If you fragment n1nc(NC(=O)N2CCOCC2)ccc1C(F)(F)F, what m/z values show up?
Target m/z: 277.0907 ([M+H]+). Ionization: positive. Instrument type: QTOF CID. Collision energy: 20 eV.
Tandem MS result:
70.0301	41	C3H4NO+
88.0770	298	C4H10NO+
114.0558	999	C5H8NO2+
190.0231	671	C6H3F3N3O+
277.0910	697	C10H12F3N4O2+
Ion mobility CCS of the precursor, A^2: 158.5
